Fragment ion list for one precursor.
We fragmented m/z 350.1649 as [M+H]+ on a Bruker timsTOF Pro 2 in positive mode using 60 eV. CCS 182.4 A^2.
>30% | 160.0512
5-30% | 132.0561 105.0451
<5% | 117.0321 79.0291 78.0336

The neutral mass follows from [M+H]+ as 350.1649 - 1.0073 = 349.1576 Da.
Elemental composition C16H23N5O2S (+1.1 ppm, RDBE 8), picked from 53 formulas within 10 ppm.
Formulas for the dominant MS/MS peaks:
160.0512 C8H6N3O+, loss of C8H18N2OS
132.0561 C7H6N3+, loss of C9H18N2O2S
Matched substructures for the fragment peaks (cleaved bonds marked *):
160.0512 *C(=O)c1c(C)nn2cccnc12
132.0561 *c1c(C)nn2cccnc12
Conclusion: 2-methyl-N-[2-methyl-2-(1-oxo-1lambda4-thiomorpholin-4-yl)propyl]pyrazolo[1,5-a]pyrimidine-3-carboxamide, C16H23N5O2S, N(CC(C)(C)N1CCS(=O)CC1)C(=O)c1c(C)nn2cccnc12.
